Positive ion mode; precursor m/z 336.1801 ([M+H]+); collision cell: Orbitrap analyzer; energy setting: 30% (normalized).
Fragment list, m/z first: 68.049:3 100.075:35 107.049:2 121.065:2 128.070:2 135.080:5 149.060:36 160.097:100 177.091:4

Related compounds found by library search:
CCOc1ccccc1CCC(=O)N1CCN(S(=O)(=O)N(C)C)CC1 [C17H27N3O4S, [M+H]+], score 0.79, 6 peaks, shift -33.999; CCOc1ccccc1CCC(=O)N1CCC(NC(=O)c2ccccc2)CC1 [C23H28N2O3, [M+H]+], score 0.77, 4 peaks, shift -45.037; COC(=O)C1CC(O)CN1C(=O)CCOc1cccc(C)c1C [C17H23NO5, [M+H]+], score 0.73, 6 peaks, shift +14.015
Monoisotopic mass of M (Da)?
335.1733
What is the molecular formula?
C18H25NO5
Q: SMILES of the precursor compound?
CCOc1ccccc1CCC(=O)N1CC(OC)CC1C(=O)OC
